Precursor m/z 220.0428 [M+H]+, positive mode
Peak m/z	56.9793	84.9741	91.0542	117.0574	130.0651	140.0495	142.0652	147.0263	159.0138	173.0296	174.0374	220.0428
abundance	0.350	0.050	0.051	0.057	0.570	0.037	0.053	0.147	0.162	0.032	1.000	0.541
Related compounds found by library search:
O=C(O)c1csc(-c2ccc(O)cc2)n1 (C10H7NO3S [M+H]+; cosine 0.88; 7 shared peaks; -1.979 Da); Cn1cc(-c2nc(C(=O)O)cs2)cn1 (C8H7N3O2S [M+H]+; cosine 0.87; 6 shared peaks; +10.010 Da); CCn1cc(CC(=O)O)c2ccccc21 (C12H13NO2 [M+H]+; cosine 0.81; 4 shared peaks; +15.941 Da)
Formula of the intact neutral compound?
C11H9NO2S
Write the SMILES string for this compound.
Cc1ccc(-c2nc(C(=O)O)cs2)cc1
Instrument:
Orbitrap ID-X
Which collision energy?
NCE 45
